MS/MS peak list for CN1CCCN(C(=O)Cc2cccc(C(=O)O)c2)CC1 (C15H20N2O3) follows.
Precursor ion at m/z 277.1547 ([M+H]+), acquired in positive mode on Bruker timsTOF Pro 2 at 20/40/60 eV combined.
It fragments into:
BIG PEAKS [>30%]: 135.0445; 220.0977; 277.1552
MID-SIZE PEAKS [5-30%]: 77.0393; 115.1233; 234.1130
SMALL PEAKS [<5%]: 79.0548; 87.0919; 107.0494; 259.1443
CCS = 156.9
